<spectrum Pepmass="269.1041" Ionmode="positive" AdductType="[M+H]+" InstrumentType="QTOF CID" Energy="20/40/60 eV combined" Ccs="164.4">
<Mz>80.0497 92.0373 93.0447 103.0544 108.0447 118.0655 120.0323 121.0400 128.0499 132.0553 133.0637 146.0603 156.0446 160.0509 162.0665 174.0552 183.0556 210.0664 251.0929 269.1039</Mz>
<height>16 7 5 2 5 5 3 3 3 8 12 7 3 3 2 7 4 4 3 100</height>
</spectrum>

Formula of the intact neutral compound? C14H12N4O2. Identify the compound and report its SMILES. Cc1nnc2ccc(C(=O)Nc3ccccc3O)cn12. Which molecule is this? N-(2-hydroxyphenyl)-3-methyl-[1,2,4]triazolo[4,3-a]pyridine-6-carboxamide.
